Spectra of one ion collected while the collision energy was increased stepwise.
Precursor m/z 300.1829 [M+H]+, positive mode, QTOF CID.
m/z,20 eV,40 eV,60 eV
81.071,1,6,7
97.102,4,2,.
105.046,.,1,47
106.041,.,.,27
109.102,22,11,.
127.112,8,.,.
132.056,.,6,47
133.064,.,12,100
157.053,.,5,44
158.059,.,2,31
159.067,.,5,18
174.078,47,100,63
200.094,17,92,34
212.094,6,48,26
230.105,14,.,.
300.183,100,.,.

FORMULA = C16H21N5O
SMILES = c1(NC2CCOC(C(C)C)C2)nccc(-c2cnccn2)n1
